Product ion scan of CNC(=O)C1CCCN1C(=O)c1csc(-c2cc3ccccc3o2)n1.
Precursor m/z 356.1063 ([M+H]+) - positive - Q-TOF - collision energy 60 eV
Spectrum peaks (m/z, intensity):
#1 143.038:7
#2 149.007:13
#3 156.045:100
#4 200.017:10
#5 228.012:13
CCS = 184.5
